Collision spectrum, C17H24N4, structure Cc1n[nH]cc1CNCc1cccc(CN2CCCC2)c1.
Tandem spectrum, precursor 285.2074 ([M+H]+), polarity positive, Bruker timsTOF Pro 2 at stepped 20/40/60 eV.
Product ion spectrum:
70.065   0.02 | 77.039   0.30 | 79.054   0.25 | 95.060   0.11 | 103.054   0.21 | 105.070   1.00 | 120.082   0.04 | 143.074   0.02 | 144.081   0.02 | 169.077   0.03 | 170.085   0.04 | 185.108   0.13 | 191.155   0.44 | 214.134   0.18 | 285.208   0.79
CCS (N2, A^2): 160.9
